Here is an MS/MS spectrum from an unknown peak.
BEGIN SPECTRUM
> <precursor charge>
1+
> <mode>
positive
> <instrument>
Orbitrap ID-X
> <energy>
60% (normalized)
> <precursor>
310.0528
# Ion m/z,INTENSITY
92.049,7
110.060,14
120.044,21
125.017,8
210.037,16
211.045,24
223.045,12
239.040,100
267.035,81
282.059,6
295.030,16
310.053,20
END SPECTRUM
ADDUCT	[M+H]+
FORMULA	C17H11NO3S
GROUPS	methoxy, benzene ring, thiazole
SMILES	COc1ccc2oc(=O)c(-c3nc4ccccc4s3)cc2c1
